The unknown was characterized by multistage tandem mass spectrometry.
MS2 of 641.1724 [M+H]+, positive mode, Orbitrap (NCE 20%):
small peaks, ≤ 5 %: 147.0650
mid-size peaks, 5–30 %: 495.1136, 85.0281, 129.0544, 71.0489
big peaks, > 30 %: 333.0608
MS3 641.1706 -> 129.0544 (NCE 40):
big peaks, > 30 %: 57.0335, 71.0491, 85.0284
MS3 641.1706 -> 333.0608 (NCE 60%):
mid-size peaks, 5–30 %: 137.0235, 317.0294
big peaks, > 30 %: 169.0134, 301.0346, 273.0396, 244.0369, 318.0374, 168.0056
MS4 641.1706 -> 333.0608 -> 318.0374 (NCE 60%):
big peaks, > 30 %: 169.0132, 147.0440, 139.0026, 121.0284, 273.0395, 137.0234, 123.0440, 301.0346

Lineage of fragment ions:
C28H33O17+ -(C22H24O14)-> C6H9O3+
C28H33O17+ -(C12H20O9)-> C16H13O8+ -(CH3)-> C15H10O8+
{"formula": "C28H32O17", "class": "Phenylpropanoids and polyketides > Flavonoids > Flavonoid glycosides", "smiles": "COc1cc(O)c2c(=O)c(OC3OC(C)C(O)C(O)C3O)c(-c3ccc(O)c(O)c3)oc2c1OC1OC(CO)C(O)C(O)C1O"}
